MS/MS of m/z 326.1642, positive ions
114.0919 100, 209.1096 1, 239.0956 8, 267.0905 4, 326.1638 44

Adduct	[M+H]+
Neutral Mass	325.1557
Formula	C16H24ClN3O2
Precursor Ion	C16H25ClN3O2+
Fragments	267.0905 C13H16ClN2O2+; 239.0956 C12H16ClN2O+; 114.0919 C6H12NO+
Smiles	CCN(C)C(=O)c1ccc(NCCN2CCOCC2)c(Cl)c1
Instrument	Bruker timsTOF Pro 2
Collision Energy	20 eV
Ccs	177.1
